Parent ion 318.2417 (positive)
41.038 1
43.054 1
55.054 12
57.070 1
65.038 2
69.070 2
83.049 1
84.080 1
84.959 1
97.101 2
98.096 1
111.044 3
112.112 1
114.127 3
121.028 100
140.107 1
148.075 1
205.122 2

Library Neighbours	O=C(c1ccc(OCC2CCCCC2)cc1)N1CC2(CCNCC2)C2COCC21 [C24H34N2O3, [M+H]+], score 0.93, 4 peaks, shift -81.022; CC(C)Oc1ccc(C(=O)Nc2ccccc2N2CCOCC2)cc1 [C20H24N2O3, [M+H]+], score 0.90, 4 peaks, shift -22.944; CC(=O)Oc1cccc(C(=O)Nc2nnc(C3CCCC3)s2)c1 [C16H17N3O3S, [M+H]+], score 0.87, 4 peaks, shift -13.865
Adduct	[M+H]+
Formula	C20H31NO2
Fragments	121.028 C7H5O2+, 55.054 C4H7+
Smiles	CCCCCCOc1ccc(C(=O)N2CC(C)CC(C)C2)cc1
Name	(3,5-dimethylpiperidin-1-yl)[4-(hexyloxy)phenyl]methanone
Instrument	Orbitrap ID-X
Collision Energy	60% (normalized)
